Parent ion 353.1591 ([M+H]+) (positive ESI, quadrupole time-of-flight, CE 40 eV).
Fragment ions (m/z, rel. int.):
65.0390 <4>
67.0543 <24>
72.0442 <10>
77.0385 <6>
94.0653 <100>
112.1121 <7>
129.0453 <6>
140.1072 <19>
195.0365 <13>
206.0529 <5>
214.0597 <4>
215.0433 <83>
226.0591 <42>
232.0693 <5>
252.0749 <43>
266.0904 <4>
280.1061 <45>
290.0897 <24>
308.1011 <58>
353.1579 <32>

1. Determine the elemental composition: C17H19F3N4O
2. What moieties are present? amide, aniline nitrogen, benzene ring, piperidine, pyrimidine, trifluoromethyl
3. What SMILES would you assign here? CN(C)C(=O)C1CCN(c2nc(C(F)(F)F)nc3ccccc23)CC1
